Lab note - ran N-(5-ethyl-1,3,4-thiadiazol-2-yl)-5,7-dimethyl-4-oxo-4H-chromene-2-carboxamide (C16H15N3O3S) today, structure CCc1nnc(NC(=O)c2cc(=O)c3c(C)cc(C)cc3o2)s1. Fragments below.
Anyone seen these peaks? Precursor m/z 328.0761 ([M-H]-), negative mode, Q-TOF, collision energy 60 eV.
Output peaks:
{"mz": [129.0710,131.0505,145.0663,147.0452,158.0375,172.0532,173.0610,241.0610], "intensity": [10,2,6,4,2,11,100,5], "ann": ["C10H9-","C9H7O-","C10H9O-","","","","C11H9O2-",""]}
